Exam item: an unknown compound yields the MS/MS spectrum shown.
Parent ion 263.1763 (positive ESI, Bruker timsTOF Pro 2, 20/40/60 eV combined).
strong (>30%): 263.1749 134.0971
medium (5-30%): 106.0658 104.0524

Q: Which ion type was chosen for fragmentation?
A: [M+H]+
Q: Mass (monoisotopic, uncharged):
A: 262.1681
Q: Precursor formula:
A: C15H23N2O2+
Q: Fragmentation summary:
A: 134.0971 C9H12N+; 106.0658 C7H8N+
Q: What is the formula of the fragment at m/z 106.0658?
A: C7H8N+
Q: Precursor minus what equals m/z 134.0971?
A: C6H11NO2
Q: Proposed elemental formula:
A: C15H22N2O2
Q: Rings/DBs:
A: 6
Q: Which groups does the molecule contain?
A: amide, alcohol, aniline nitrogen, benzene ring, piperidine
Q: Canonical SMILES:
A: c1cccc(N(CC)CC(=O)N2CCC(O)CC2)c1
